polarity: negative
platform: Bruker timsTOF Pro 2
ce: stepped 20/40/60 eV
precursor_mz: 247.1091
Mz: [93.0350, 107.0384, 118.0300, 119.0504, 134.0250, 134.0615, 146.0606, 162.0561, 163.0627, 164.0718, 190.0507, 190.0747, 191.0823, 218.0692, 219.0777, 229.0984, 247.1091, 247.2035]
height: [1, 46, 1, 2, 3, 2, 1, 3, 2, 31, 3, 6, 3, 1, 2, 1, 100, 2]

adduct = [M-H]-
formula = C13H16N2O3
fragments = 190.0747 C10H10N2O2-; 164.0718 C9H10NO2-; 107.0384 C6H5NO-
groups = amide, phenol, benzene ring
smiles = CCC(=O)Nc1ccc(O)c(C(=O)NC2CC2)c1
